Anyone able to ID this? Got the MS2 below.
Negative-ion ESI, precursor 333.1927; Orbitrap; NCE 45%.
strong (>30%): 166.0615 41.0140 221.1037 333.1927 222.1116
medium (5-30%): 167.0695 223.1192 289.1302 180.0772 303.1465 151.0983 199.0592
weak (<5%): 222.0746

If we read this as [M-H]-, the neutral should be 333.1927 + 1.0073 = 334.2000 Da.
Formula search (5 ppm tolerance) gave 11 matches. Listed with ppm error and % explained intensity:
C12H27ClN8O +1.0 ppm, 48%
C17H26N4O3 -1.5 ppm, 96%
C11H27N8O2P +1.5 ppm, 76%
C10H23FN10O2 +3.1 ppm, 76%
Fragment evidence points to C17H26N4O3; deviation -1.5 ppm, 7 rings plus double bonds.
Subformula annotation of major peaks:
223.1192 C10H15N4O2-, loss of C7H10O
222.1116 C10H14N4O2-, loss of C7H11O
221.1037 C10H13N4O2-, loss of C7H12O
167.0695 C7H9N3O2-, loss of C10H16NO
166.0615 C7H8N3O2-, loss of C10H17NO
Here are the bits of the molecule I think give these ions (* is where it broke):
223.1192 *N1CCC(c2nc(C(=O)OCC)n[nH]2)CC1
222.1116 *N1CCC(c2nc(C(=O)OCC)n[nH]2)CC1
221.1037 *N1CCC(c2nc(C(=O)OCC)n[nH]2)CC1
Correct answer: C1CC(c2nc(C(=O)OCC)n[nH]2)CCN1C(=O)C(C)(C=C)CC with formula C17H26N4O3
